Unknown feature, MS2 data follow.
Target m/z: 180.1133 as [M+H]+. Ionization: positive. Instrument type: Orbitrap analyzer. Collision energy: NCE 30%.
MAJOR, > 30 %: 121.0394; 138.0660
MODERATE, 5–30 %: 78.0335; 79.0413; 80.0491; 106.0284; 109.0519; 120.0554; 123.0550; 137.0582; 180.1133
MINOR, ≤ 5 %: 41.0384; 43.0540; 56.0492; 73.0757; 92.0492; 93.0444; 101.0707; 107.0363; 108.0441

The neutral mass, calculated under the [M+H]+ assumption, is 180.1133 - 1.0073 = 179.1060 Da.
Candidate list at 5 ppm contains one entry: C9H13N3O (+0.9 ppm, RDBE 5).
Interpretation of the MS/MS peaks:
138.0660 C6H8N3O+, loss of propene (C3H6)
137.0582 C6H7N3O+, loss of C3H7
123.0550 C6H7N2O+, loss of C3H7N
121.0394 C6H5N2O+, loss of C3H9N
120.0554 C6H6N3+, loss of C3H8O
106.0284 C6H4NO+, loss of C3H10N2
80.0491 C5H6N+, loss of C4H8N2O
79.0413 C5H5N+, loss of C4H9N2O
78.0335 C5H4N+, loss of C4H10N2O
Fragment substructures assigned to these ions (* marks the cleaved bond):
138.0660 *NNC(=O)c1ccncc1
137.0582 *NNC(=O)c1ccncc1
123.0550 *NC(=O)c1ccncc1
121.0394 *NC(=O)c1ccncc1
Chemical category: Organoheterocyclic compounds > Pyridines and derivatives > Pyridinecarboxylic acids and derivatives
We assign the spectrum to iproniazid, formula C9H13N3O, SMILES CC(C)NNC(=O)c1ccncc1.
